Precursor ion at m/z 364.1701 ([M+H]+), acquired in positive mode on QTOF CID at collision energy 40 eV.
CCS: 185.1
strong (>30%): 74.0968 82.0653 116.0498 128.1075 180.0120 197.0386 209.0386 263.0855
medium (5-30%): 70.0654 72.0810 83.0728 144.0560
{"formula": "C18H25N3O3S", "smiles": "C(#N)c1c(C)cccc1S(=O)(=O)N1CCC(C(=O)N(C)C(C)C)CC1", "name": "1-(2-cyano-3-methylbenzenesulfonyl)-N-methyl-N-(propan-2-yl)piperidine-4-carboxamide"}
